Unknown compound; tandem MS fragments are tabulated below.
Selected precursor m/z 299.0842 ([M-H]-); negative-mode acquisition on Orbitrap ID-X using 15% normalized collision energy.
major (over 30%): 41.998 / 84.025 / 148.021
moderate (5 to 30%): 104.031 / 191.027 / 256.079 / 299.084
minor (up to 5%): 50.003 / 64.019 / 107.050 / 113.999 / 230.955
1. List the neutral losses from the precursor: CHNO (isocyanic acid) to 256.079
2. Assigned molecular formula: C13H14F2N2O4
3. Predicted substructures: amide; alcohol; carbamate; benzene ring
4. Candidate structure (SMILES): NC(=O)C(F)(F)C1(O)CN(C(=O)OCc2ccccc2)C1
